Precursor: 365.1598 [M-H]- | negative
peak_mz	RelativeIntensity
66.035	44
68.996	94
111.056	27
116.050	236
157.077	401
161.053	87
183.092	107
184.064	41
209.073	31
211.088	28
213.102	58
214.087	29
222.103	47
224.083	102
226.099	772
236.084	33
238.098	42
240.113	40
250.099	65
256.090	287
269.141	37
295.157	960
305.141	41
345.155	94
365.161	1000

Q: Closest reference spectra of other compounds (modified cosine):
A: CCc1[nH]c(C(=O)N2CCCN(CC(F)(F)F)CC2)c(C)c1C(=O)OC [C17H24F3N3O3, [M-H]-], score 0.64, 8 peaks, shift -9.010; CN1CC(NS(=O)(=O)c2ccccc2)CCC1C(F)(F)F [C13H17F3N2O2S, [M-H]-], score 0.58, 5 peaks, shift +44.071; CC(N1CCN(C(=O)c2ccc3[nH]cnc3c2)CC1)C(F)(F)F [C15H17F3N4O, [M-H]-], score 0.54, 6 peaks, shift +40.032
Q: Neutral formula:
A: C18H21F3N4O
Q: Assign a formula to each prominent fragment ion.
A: 345.155 C18H19F2N4O-; 295.157 C17H19N4O-; 250.099 C15H12N3O-; 226.099 C13H12N3O-; 224.083 C13H10N3O-; 161.053 C6H7F2N2O-; 157.077 C10H9N2-; 68.996 CF3-
Q: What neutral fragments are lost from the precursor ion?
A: FH (hydrogen fluoride) to 345.155
Q: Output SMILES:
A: CC(N1CCN(C(=O)c2cc(Cc3ccccc3)n[nH]2)CC1)C(F)(F)F
Q: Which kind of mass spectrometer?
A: Bruker timsTOF Pro 2
Q: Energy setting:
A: 40 eV
Q: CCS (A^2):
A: 193.8
